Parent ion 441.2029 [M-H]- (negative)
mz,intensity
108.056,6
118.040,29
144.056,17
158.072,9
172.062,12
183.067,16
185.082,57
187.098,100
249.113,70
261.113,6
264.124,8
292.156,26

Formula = C25H26N6O2
Fragments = 292.156 C17H18N5-; 249.113 C15H13N4-; 187.098 C10H11N4-; 185.082 C10H9N4-; 118.040 C6H4N3-
Class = Benzenoids / Benzene and substituted derivatives
Groups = methoxy, urea, benzene ring, pyridine, pyrrolidine
Smiles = COc1ccc(NC(=O)N2CCC3(C2)Nc2cccnc2N=C3NCc2ccccc2)cc1
Instrument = Orbitrap ID-X
Collision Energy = NCE 60%
